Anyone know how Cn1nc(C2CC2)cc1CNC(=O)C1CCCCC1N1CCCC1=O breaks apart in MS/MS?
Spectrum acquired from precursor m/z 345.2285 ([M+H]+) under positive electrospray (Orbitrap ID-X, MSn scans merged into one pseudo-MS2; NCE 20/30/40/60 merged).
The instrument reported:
strong (>30%): 109.0647 81.0698 79.0542
medium (5-30%): 194.1176 135.0916 95.0491 94.0650 91.0541 77.0385 53.0386 41.0386
weak (<5%): 86.0599 67.0541 66.0463 65.0385 56.0494
